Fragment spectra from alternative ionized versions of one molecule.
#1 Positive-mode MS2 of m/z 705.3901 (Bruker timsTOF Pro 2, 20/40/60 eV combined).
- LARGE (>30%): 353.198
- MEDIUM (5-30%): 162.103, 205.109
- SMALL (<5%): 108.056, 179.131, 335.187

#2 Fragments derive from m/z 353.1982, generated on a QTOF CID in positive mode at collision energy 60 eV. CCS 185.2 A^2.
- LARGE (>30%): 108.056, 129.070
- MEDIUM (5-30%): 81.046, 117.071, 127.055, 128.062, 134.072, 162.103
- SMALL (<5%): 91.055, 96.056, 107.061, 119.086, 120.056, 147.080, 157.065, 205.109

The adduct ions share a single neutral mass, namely 352.1914 from 705.3901 as [2M+H]+; 352.1909 from 353.1982 as [M+H]+.
formula	C20H24N4O2
fragments	from the [M+H]+ precursor, 134.072 C7H8N3+, 129.070 C10H9+, 128.062 C10H8+, 108.056 C5H6N3+, 81.046 C4H5N2+
smiles	n1cccc(N2CCC(NC(=O)C3(O)CCc4ccccc4C3)CC2)n1
name	2-hydroxy-N-[1-(pyridazin-3-yl)piperidin-4-yl]-1,2,3,4-tetrahydronaphthalene-2-carboxamide
